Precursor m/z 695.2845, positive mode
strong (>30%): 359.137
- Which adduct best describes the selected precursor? [2M+Na]+
- Monoisotopic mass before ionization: 336.1474
- Provide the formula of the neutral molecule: C20H20N2O3
- Annotated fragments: 359.137 C20H20N2NaO3+
- Which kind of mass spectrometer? Bruker timsTOF Pro 2
- CE: 20 eV
- Collision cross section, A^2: 252.3
